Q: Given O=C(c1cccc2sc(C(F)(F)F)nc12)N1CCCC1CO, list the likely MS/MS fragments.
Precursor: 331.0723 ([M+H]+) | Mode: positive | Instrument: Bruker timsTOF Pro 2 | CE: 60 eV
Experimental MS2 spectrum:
mz = 84.082 | h = 4 | label = C5H10N+
mz = 106.996 | h = 22
mz = 132.999 | h = 65
mz = 181.988 | h = 4 | label = C8H2F2NS+
mz = 201.994 | h = 100 | label = C8H3F3NS+
mz = 229.994 | h = 47
Collision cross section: 167.0
